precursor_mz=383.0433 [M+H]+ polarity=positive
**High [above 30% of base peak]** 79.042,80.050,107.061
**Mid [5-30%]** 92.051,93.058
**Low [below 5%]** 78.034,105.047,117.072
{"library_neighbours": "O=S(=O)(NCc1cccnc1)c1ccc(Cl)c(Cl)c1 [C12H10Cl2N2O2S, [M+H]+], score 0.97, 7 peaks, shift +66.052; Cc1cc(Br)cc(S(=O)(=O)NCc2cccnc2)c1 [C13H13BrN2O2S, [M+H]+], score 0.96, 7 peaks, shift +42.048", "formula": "C16H19BrN2O2S", "fragments": "107.061 C6H7N2+, 93.058 C6H7N+, 80.050 C5H6N+, 79.042 C5H5N+", "smiles": "Cc1cc(S(=O)(=O)NCc2cccnc2)c(C(C)C)cc1Br", "name": "4-bromo-5-methyl-2-(propan-2-yl)-N-[(pyridin-3-yl)methyl]benzene-1-sulfonamide", "instrument": "Bruker timsTOF Pro 2", "collision_energy": "60 eV", "ccs": "188.1"}
